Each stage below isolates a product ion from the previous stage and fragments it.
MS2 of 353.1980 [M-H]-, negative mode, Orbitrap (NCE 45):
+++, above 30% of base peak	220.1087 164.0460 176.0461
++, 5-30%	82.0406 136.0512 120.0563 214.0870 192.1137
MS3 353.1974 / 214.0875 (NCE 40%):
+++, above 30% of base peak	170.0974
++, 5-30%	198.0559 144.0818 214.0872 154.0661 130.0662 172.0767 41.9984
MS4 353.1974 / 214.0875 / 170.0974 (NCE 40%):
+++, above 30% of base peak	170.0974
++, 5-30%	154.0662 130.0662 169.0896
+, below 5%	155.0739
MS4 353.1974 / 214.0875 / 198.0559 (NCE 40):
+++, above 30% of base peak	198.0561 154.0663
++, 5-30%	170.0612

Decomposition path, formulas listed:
C20H25N4O2-, minus C7H13N3 gives C13H12NO2-, minus CO2 gives C12H12N-
C20H25N4O2-, minus C7H13N3 gives C13H12NO2-, minus CH4 gives C12H8NO2-
Question: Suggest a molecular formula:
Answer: C20H26N4O2
Question: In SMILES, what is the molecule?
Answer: Cc1cccc(N2CC(C(=O)Nc3ccnn3C(C)(C)C)CC2=O)c1C
